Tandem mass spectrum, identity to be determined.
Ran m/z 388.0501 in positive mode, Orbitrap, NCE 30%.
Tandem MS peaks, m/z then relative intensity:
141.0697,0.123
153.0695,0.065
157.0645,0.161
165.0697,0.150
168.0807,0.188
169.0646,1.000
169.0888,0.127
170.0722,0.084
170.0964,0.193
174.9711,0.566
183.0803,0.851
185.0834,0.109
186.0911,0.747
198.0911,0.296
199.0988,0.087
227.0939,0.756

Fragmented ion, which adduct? [M+H-H2O]+
Anyone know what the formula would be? C20H17Cl2NO4
Enter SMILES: O=C(COc1ccc(Cl)cc1Cl)NCC(O)c1ccc(-c2ccco2)cc1
